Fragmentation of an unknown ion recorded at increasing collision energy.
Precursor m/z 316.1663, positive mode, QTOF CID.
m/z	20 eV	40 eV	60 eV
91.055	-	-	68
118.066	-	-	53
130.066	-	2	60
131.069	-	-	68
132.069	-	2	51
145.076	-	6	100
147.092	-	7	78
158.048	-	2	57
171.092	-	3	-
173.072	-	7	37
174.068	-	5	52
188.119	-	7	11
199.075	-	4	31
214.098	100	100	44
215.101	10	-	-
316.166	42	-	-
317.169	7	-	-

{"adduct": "[M+H]+", "fragments": "214.098 C12H12N3O+; 188.119 C11H14N3+; 174.068 C9H8N3O+; 91.055 C7H7+", "formula": "C17H21N3O3", "smiles": "Cc1cc(NC(=O)CC2OCCCO2)n(-c2ccccc2C)n1"}
